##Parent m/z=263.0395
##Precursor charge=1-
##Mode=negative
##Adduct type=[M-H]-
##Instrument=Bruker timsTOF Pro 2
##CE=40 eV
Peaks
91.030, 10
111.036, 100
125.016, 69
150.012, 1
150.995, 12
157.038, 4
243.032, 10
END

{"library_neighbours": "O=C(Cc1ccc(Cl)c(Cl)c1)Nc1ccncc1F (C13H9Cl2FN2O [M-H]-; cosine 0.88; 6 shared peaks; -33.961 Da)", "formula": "C13H10ClFN2O", "precursor_ion": "C13H9ClFN2O-", "neutral_losses": "FH (hydrogen fluoride) to 243.032", "groups": "amide, benzene ring, pyridine, aryl fluoride, aryl chloride", "smiles": "O=C(Cc1cccc(Cl)c1)Nc1ccncc1F"}
